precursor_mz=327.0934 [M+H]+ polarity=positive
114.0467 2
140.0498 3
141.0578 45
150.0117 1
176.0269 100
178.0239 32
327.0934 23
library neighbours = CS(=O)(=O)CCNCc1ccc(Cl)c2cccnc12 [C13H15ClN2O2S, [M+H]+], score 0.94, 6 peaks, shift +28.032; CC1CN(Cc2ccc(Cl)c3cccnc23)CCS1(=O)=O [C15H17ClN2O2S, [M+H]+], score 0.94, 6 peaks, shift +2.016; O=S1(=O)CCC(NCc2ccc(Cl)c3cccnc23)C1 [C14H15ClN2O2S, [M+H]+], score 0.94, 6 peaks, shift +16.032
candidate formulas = C8H19ClN8S2 (-0.4 ppm), C15H19ClN2O2S (+1.7 ppm), C18H12F2N2O2 (-1.7 ppm), C12H18Cl2F2N4 (-4.7 ppm), C21H14N2S (-5.0 ppm); 80 CHNOPSFCl formulas within 10 ppm
formula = C15H19ClN2O2S
precursor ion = C15H20ClN2O2S+
smiles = c1(CNCCS(=O)(=O)C(C)C)ccc(Cl)c2cccnc12
instrument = Bruker timsTOF Pro 2
collision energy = stepped 20/40/60 eV
ccs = 168.7
